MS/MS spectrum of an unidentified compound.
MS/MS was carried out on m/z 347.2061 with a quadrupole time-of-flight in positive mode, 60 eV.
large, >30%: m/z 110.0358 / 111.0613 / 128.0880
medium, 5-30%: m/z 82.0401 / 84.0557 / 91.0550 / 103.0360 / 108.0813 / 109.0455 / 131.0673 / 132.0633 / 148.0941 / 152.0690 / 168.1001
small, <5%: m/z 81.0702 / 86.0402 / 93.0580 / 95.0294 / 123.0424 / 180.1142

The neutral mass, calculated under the [M+H]+ assumption, is 347.2061 - 1.0073 = 346.1988 Da.
30 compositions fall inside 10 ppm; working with C16H25F3N4O (+2.2 ppm; RDBE 5).
Peak-by-peak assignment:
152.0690 C6H9F3N+, loss of C10H17N3O
131.0673 C7H9F2+, loss of C9H17FN4O
128.0880 C7H11FN+, loss of C9H15F2N3O
110.0358 C4H4N3O+, loss of C12H22F3N
108.0813 C7H10N+, loss of C9H16F3N3O
103.0360 C5H5F2+, loss of C11H21FN4O
84.0557 C3H6N3+, loss of C13H20F3NO
This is 2,2-dimethyl-N-[1-(3-methylbutyl)-1H-pyrazol-3-yl]-3-(trifluoromethyl)pyrrolidine-1-carboxamide (C16H25F3N4O): CC(C)CCn1ccc(NC(=O)N2CCC(C(F)(F)F)C2(C)C)n1
Without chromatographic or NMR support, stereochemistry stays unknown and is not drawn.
